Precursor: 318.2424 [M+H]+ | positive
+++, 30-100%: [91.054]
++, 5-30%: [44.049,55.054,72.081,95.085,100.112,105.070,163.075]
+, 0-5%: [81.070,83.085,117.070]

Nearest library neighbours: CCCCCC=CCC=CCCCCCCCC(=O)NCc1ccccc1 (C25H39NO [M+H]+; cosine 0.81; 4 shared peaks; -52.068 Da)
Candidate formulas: C20H31NO2 (-1.1 ppm), C15H32ClN5 (+1.6 ppm), C13H31N7S (-3.3 ppm); 5 CHNOPSFCl formulas within 5 ppm
Empirical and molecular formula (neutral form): C20H31NO2
Substructure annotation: ester; tertiary amine; benzene ring
Proposed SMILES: CCN(CC)CCOC(=O)C(c1ccccc1)C1CCCCC1
Which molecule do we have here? drofenine
Instrument: Orbitrap ID-X
Which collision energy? NCE 60
